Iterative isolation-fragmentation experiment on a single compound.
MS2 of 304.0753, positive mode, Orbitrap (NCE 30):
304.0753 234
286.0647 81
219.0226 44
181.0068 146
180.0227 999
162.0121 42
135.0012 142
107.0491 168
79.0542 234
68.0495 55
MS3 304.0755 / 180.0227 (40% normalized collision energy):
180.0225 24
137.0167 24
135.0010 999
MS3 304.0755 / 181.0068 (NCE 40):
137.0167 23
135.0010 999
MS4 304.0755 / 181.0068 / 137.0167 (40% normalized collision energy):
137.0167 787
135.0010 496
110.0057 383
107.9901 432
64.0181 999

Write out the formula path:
C14H14N3O3S+, minus C7H8O2 gives C7H6N3OS+
{"adduct": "[M+H]+", "formula": "C14H13N3O3S", "smiles": "O=C(O)C1CC2CCC1N2C(=O)c1ncnc2ccsc12"}
